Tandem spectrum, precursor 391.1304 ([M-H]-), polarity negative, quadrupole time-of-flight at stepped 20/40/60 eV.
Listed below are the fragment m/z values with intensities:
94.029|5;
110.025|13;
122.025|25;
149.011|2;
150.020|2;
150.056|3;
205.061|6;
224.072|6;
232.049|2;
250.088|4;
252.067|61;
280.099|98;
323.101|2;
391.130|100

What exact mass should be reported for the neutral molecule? 392.1372. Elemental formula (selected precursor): C22H19N2O5-. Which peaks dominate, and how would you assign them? 280.099 C17H14NO3-, 252.067 C15H10NO3-, 122.025 C6H4NO2-. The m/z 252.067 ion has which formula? C15H10NO3-. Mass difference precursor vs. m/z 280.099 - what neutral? C5H5NO2. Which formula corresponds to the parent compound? C22H20N2O5. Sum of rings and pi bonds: 14. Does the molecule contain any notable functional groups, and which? amide, benzene ring, furan. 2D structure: O=C(NC(Cc1ccccc1)C(=O)Nc1ccc2c(c1)OCCO2)c1ccco1. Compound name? (2S)-N-(2,3-dihydro-1,4-benzodioxin-6-yl)-2-[(furan-2-yl)formamido]-3-phenylpropanamide.
